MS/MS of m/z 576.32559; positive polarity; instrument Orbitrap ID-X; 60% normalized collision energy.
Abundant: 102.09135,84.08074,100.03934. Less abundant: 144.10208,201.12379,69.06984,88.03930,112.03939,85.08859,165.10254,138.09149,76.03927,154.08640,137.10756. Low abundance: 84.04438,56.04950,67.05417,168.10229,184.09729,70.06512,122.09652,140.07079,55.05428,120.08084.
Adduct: [M+H]+
Formula: C25H45N5O10
Fragments: 201.12379 C9H17N2O3+, 144.10208 C7H14NO2+, 112.03939 C5H6NO2+, 102.09135 C5H12NO+, 100.03934 C4H6NO2+, 88.03930 C3H6NO2+, 84.08074 C5H10N+, 69.06984 C5H9+
Class: Fatty amides
Name: MFO-1
Smiles: CC(=O)N(O)CCCCCNC(=O)CCC(=O)N(O)CCCCCNC(=O)CCC(=O)N(O)CCCCC(=O)O
